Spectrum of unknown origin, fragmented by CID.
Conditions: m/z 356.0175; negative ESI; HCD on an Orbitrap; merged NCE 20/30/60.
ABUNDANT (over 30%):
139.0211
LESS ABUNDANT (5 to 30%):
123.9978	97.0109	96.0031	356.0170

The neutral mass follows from [M-H]- as 356.0175 + 1.0073 = 357.0248 Da.
Accurate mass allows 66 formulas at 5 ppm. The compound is C15H16ClNO3S2 (-3.5 ppm, 8 rings plus double bonds).
With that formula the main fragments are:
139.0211 C7H7OS-, loss of C8H8ClNO2S
123.9978 C6H4OS-, loss of C9H11ClNO2S
97.0109 C5H5S-, loss of C10H10ClNO3S
96.0031 C5H4S-, loss of C10H11ClNO3S
Taken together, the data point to N-(2-(5-acetylthiophen-2-yl)ethyl)-3-chloro-2-methylbenzenesulfonamide (C15H16ClNO3S2; CC(=O)c1ccc(CCNS(=O)(=O)c2cccc(Cl)c2C)s1).
